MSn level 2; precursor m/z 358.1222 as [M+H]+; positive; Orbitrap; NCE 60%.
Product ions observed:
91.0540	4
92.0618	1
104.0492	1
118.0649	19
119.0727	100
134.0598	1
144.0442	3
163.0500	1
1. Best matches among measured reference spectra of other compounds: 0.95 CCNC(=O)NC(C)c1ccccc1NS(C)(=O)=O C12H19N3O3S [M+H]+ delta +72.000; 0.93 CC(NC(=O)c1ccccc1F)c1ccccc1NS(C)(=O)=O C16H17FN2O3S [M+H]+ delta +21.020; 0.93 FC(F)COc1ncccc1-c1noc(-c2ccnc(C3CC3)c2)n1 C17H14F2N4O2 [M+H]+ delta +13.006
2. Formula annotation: C18H19N3O3S
3. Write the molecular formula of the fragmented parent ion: C18H20N3O3S+
4. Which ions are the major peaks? 144.0442 C9H6NO+, 119.0727 C8H9N+, 118.0649 C8H8N+, 91.0540 C7H7+
5. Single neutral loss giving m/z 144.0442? C9H14N2O2S
6. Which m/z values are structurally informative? 91.0540 = benzyl/tropylium
7. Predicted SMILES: CC(NC(=O)c1cccc(CC#N)c1)c1ccccc1NS(C)(=O)=O
